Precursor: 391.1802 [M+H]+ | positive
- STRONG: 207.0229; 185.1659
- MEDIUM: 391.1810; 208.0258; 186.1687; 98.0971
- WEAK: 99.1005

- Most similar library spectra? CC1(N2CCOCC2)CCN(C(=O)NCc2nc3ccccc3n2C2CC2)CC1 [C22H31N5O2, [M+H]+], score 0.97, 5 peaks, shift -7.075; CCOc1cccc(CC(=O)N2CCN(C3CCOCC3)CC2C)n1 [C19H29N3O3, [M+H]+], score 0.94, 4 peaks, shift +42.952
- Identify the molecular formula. C19H26N4O3S
- Annotate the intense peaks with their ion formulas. 185.1659 C10H21N2O+, 98.0971 C6H12N+
- Which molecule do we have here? N-(4-methoxy-1,3-benzothiazol-2-yl)-4-[(morpholin-4-yl)methyl]piperidine-1-carboxamide
- Structure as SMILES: N(C(=O)N1CCC(CN2CCOCC2)CC1)c1nc2c(OC)cccc2s1
- Instrument: Bruker timsTOF Pro 2
- Energy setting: 20 eV
- CCS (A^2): 194.9
